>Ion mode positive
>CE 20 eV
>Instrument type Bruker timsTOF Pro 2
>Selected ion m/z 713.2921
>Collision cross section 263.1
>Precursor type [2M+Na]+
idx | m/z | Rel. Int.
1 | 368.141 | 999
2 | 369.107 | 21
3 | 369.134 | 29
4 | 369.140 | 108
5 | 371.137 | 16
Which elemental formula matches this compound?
C18H23N3O2S
